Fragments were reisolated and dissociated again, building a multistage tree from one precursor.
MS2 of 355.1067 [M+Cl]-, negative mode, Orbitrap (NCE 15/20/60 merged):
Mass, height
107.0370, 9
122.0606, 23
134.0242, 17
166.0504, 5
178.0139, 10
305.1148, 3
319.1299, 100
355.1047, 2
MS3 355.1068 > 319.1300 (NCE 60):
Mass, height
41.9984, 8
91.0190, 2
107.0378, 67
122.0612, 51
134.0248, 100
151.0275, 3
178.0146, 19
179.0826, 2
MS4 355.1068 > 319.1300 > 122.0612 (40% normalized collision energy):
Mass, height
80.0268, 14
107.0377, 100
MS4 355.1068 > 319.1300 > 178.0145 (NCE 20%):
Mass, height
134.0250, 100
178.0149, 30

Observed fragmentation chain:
C16H20ClN2O5- -(ClH)-> C16H19N2O5- -(C9H11NO4)-> C7H8NO-
C16H20ClN2O5- -(ClH)-> C16H19N2O5- -(C8H15NO)-> C8H4NO4-
Formula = C16H20N2O5
Smiles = N1(CC(=O)Nc2ccc(C(=O)O)c(OC)c2)CCCCCC1=O
